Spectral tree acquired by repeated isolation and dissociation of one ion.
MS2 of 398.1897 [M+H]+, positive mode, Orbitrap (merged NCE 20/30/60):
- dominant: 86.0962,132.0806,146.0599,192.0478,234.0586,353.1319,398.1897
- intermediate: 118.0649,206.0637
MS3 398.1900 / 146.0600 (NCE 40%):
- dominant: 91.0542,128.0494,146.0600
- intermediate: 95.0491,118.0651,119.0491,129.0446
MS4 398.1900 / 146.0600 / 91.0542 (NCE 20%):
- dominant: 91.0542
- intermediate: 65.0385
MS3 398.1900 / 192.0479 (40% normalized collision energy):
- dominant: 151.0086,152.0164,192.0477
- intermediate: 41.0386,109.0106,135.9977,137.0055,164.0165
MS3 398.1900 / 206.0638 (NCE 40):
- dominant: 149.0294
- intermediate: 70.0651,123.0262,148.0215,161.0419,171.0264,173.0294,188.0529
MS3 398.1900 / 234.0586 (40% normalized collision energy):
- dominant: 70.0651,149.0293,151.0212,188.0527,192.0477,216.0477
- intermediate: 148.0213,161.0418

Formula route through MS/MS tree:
C22H28N3O2S+, minus C13H20N2OS gives C9H8NO+, minus C2HNO gives C7H7+
C22H28N3O2S+, minus C12H18N2O gives C10H10NOS+
C22H28N3O2S+, minus C11H16N2O gives C11H12NOS+
C22H28N3O2S+, minus C10H16N2 gives C12H12NO2S+
{"formula": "C22H27N3O2S", "smiles": "CCNC(C)CNC(=O)c1ccccc1SCC(=O)N1CCc2ccccc21"}
